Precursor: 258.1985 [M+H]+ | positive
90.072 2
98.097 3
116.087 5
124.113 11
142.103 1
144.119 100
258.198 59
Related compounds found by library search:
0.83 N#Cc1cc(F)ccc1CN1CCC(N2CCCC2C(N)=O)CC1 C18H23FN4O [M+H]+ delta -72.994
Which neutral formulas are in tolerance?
C15H28ClN (+0.8 ppm), C13H24FN3O (+3.4 ppm), C16H23N3 (+7.9 ppm); 5 CHNOPSFCl formulas within 10 ppm
Which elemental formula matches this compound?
C13H24FN3O
Which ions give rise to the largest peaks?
144.119 C8H15FN+; 124.113 C8H14N+; 116.087 C6H11FN+
Contained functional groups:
amide, tertiary amine, piperidine, pyrrolidine
Connectivity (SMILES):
NC(=O)C1CCCN1C1CCN(CCCF)CC1
MS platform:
Bruker timsTOF Pro 2
Collision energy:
20/40/60 eV combined
